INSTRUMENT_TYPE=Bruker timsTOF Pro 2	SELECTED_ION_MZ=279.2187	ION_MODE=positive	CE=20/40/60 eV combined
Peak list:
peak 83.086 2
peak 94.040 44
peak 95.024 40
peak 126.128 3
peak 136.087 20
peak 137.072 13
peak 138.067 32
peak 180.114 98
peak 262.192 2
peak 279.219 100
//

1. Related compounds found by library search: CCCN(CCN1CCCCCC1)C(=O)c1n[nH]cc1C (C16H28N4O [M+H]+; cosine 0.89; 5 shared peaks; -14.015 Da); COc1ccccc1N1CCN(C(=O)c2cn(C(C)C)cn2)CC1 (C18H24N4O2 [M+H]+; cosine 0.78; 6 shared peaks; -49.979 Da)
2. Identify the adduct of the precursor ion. [M+H]+
3. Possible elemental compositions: C15H26N4O (+2.7 ppm), C14H30O5 (+7.5 ppm), C12H30N4OS (-9.4 ppm); 7 CHNOPSFCl formulas within 10 ppm
4. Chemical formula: C15H26N4O
5. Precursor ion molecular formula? C15H27N4O+
6. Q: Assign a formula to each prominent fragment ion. 180.114 C9H14N3O+; 95.024 C4H3N2O+; 94.040 C4H4N3+
7. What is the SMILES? CC(C)n1ccc(C(=O)NCCN2CCCC2(C)C)n1
8. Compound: N-[2-(2,2-dimethylpyrrolidin-1-yl)ethyl]-1-(propan-2-yl)-1H-pyrazole-3-carboxamide
